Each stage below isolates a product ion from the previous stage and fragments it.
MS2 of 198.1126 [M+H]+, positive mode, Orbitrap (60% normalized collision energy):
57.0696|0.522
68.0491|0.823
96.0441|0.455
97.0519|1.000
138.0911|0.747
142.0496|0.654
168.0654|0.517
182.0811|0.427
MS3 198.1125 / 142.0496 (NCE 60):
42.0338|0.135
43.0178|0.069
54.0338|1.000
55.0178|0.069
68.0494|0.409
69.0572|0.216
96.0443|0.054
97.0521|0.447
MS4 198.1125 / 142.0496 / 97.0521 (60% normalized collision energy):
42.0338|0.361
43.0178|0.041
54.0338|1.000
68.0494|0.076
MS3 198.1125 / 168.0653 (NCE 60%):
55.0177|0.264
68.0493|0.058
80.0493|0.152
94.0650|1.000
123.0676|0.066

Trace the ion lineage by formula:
C10H16NO3+, minus C4H8 gives C6H8NO3+, minus CHO2 gives C5H7NO+
C10H16NO3+, minus C2H6 gives C8H10NO3+
{"formula": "C10H15NO3", "smiles": "Cc1nc(C(C)(C)C)oc1CC(=O)O"}
